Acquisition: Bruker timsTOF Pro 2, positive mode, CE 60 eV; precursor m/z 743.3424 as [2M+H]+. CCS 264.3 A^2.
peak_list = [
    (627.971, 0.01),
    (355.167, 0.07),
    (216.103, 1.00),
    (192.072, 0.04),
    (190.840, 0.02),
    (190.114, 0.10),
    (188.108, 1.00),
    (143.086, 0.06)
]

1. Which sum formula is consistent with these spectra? C20H25N3O2S
2. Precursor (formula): C40H51N6O4S2+
3. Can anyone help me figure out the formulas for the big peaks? 216.103 C13H14NO2+; 188.108 C12H14NO+; 143.086 C11H11+
4. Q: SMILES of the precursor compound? CC(C)(C)c1cnc(NC(=O)C(c2ccccc2)N2CCCCC2=O)s1
